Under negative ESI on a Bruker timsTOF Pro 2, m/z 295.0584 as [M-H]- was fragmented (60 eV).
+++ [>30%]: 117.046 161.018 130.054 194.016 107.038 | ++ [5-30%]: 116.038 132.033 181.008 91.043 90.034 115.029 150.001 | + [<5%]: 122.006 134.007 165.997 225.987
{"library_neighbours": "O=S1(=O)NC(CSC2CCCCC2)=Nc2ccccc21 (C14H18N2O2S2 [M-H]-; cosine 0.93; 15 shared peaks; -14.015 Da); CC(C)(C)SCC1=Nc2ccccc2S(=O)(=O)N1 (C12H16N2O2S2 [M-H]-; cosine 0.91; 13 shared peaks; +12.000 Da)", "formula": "C13H16N2O2S2", "precursor_ion": "C13H15N2O2S2-", "fragments": "194.016 C8H6N2O2S-; 181.008 C7H5N2O2S-; 161.018 C8H5N2S-; 150.001 C7H4NOS-; 130.054 C8H6N2-; 117.046 C7H5N2-; 116.038 C7H4N2-; 115.029 C7H3N2-", "groups": "sulfonamide, thioether, benzene ring", "smiles": "O=S1(=O)NC(CSC2CCCC2)=Nc2ccccc21"}
